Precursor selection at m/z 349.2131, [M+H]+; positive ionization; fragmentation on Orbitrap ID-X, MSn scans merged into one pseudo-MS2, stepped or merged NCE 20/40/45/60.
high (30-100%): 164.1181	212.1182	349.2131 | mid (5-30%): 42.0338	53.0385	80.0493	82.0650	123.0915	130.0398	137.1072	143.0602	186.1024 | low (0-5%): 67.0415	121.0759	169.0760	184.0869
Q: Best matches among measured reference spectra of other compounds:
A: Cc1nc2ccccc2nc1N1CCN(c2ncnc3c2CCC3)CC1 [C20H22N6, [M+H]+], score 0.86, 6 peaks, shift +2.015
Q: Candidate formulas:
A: C16H29FN2O5 (-0.7 ppm), C20H24N6 (-1.2 ppm), C19H34ClFS (+1.3 ppm); 13 CHNOPSFCl formulas within 5 ppm
Q: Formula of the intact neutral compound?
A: C20H24N6
Q: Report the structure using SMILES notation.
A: Cc1nc(C)c(C)c(N2CCN(c3nc4ccccc4nc3C)CC2)n1
